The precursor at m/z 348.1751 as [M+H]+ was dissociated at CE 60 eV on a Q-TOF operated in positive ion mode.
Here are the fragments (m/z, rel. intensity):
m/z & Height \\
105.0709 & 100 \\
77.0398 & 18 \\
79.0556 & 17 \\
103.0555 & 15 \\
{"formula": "C18H25N3O2S", "name": "1-({3,5-dimethyl-1-[(2-methylphenyl)methyl]-1H-pyrazol-4-yl}sulfonyl)piperidine", "smiles": "Cc1ccccc1Cn1nc(C)c(S(=O)(=O)N2CCCCC2)c1C"}
